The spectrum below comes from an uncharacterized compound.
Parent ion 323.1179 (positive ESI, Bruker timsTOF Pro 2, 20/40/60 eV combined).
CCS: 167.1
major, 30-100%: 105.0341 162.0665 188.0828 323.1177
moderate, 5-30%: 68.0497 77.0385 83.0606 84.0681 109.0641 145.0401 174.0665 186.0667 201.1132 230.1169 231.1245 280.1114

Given [M+H]+, one obtains M = 323.1179 - 1.0073 = 322.1106 Da.
Of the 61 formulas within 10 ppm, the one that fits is C14H18N4O3S (+2.1 ppm, RDBE 8).
Taking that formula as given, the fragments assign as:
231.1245 C12H15N4O+, loss of C2H4O2S
188.0828 C10H10N3O+, loss of C4H9NO2S
186.0667 C10H8N3O+, loss of C4H11NO2S
174.0665 C9H8N3O+, loss of C5H11NO2S
162.0665 C8H8N3O+, loss of C6H11NO2S
145.0401 C8H5N2O+, loss of C6H14N2O2S
84.0681 C4H8N2+, loss of C10H11N2O3S
83.0606 C4H7N2+, loss of C10H12N2O3S
77.0385 C6H5+, loss of C8H14N4O3S; phenyl
Fragmentation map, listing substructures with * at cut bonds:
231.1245 *N1CCN(c2noc(-c3ccccc3)n2)CC1
162.0665 *N(*)c1noc(-c2ccccc2)n1
145.0401 *c1noc(-c2ccccc2)n1
84.0681 *N1CCN(*)CC1
Confirmed: o1nc(N2CCN(S(=O)(=O)CC)CC2)nc1-c1ccccc1 (C14H18N4O3S).
